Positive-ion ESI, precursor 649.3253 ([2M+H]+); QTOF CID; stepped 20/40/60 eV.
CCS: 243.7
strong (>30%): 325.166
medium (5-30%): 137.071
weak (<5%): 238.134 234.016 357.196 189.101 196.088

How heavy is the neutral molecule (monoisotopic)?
324.1586
Molecular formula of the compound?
C18H20N4O2
Which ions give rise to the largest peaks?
325.166 C18H21N4O2+; 238.134 C15H16N3+; 137.071 C7H9N2O+
Proposed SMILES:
CC(C)c1[nH]ncc1C(=O)N1CCOC(c2cccc(C#N)c2)C1
